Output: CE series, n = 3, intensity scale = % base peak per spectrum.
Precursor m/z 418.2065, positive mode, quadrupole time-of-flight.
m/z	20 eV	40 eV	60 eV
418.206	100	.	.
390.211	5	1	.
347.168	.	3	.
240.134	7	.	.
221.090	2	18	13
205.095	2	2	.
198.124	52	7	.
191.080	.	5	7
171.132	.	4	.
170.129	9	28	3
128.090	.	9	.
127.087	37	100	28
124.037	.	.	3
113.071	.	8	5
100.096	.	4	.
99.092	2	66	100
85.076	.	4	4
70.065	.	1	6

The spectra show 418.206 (C18H27F3N5O3+) as the strongest signal at low energy, with 99.092 (C5H11N2+) taking its place at high energy.
Adduct: [M+H]+
Fragments: 221.090 C9H12F3N2O+; 170.129 C8H16N3O+; 127.087 C6H11N2O+; 99.092 C5H11N2+
Formula: C18H26F3N5O3
Smiles: Cc1nn(CC(F)(F)F)c(C)c1C1COCCN1C(=O)CN1CCN(C)C(=O)C1
